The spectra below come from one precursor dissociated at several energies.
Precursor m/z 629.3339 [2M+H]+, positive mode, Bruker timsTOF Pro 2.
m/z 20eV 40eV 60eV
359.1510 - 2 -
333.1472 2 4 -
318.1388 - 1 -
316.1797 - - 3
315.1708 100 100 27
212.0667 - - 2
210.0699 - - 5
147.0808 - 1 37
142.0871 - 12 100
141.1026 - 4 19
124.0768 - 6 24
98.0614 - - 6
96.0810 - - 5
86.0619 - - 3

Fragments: 315.1708 C18H23N2O3+, 147.0808 C10H11O+, 141.1026 C7H13N2O+, 124.0768 C7H10NO+
Formula: C18H22N2O3
Smiles: O=C(C1CCCc2c(O)cccc21)N1CC(N2CCCC2=O)C1
